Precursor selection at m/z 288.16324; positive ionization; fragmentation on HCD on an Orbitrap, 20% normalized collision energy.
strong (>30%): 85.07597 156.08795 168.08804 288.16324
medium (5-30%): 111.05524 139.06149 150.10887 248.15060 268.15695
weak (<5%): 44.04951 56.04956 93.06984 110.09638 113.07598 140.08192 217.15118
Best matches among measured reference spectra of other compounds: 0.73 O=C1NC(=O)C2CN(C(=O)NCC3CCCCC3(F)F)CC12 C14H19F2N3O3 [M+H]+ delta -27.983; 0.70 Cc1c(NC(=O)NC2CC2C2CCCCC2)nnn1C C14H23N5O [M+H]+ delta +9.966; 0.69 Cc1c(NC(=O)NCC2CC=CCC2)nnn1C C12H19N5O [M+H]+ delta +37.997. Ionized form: [M+H]+. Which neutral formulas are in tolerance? C12H19F2N5O (+0.7 ppm), C14H25NO3S (+1.6 ppm), C14H23ClFN3 (-1.7 ppm), C9H20F3N5O2 (-3.3 ppm), C15H18FN5 (+4.7 ppm). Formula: C12H19F2N5O. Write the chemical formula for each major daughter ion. 268.15695 C12H19FN5O+, 168.08804 C6H10N5O+, 156.08795 C5H10N5O+, 139.06149 C5H7N4O+, 85.07597 C4H9N2+. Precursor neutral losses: FH (hydrogen fluoride) to 268.15695. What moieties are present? urea. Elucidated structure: Cc1c(NC(=O)NCC2CCCCC2(F)F)nnn1C. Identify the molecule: 1-[(2,2-difluorocyclohexyl)methyl]-3-(1,5-dimethyl-1H-1,2,3-triazol-4-yl)urea.
